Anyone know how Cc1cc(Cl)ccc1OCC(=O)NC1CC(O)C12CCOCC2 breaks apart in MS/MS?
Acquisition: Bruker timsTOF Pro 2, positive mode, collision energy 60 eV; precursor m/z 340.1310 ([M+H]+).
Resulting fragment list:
125.016:999[C7H6Cl+] 77.039:365[C6H5+] 91.055:290[C7H7+] 89.039:266[C7H5+] 79.054:167[C6H7+] 105.070:142[C8H9+] 99.000:108[C5H4Cl+] 93.070:84[C7H9+] 155.026:80[C8H8ClO+] 103.055:76[C8H7+] 95.086:71[C7H11+] 67.055:64[C5H7+] 94.066:40[C6H8N+] 107.050:35[C7H7O+]
